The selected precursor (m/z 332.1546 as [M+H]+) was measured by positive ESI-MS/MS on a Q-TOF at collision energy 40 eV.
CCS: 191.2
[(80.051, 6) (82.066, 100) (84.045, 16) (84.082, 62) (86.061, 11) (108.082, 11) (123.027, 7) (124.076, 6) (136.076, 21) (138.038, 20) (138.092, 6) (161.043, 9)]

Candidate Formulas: C16H21N5OS (+1.9 ppm), C15H23ClFN3O2 (+3.1 ppm), C10H23F2N5O3S (-5.0 ppm); 42 CHNOPSFCl formulas within 10 ppm
Formula: C16H21N5OS
Diagnostic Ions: 84.082 = tetrahydropyridinium (piperidine type)
Smiles: Cc1c(C(=O)N2CCc3sccc3C2)nnn1C1CCNCC1
Name: 4-(5-methyl-4-{4H,5H,6H,7H-thieno[3,2-c]pyridine-5-carbonyl}-1H-1,2,3-triazol-1-yl)piperidine
